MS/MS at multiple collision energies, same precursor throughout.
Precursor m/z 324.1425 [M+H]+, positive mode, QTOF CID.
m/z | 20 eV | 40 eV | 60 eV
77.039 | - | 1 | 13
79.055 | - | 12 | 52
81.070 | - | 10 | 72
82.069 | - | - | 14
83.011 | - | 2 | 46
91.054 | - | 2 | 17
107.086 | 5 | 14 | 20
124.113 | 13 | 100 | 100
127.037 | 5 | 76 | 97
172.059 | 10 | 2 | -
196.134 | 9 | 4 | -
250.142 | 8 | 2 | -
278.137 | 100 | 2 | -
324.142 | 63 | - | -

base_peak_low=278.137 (C13H19F3NO2+); base_peak_high=124.113 (C8H14N+)
FORMULA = C14H20F3NO4
SMILES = CC(OCC(F)(F)F)C(=O)N1C(C(=O)O)CC2CCCCC21
